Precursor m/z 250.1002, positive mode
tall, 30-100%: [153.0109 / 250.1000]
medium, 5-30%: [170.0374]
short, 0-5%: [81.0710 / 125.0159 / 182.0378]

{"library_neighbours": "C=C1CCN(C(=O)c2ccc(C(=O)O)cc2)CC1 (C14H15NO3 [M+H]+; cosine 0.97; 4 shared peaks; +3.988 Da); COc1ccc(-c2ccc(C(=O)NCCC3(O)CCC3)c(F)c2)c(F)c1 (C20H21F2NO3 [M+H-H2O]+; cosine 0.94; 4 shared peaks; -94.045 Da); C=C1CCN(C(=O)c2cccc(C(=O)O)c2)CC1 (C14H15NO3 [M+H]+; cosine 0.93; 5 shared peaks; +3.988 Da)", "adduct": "[M+H-H2O]+", "candidate_formulas": "C9H15F2N3O4 (+1.6 ppm), C12H17N3O2S (-2.5 ppm), C14H18ClNO2 (+3.3 ppm), C12H14F5N (-4.3 ppm), C8H13N9S (+7.6 ppm); 21 CHNOPSFCl formulas within 10 ppm", "formula": "C14H18ClNO2", "fragments": "170.0374 C8H9ClNO+, 153.0109 C8H6ClO+", "smiles": "Cc1cccc(C(=O)NCC2(O)CCCC2)c1Cl", "instrument": "Bruker timsTOF Pro 2", "collision_energy": "20 eV", "ccs": "156.8"}
